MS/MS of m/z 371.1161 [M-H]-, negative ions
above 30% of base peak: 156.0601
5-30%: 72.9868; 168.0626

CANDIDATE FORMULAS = C16H19F3N4OS (+0.6 ppm), C11H23ClFN6O3P (-2.2 ppm), C13H20N6O5S (+4.8 ppm); 111 CHNOPSFCl formulas within 10 ppm
FORMULA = C16H19F3N4OS
PRECURSOR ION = C16H18F3N4OS-
SMILES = CC(C)(C)c1nnc(NC(=O)NC(Cc2ccccc2)C(F)(F)F)s1
INSTRUMENT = Bruker timsTOF Pro 2
COLLISION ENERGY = 40 eV
CCS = 188.2
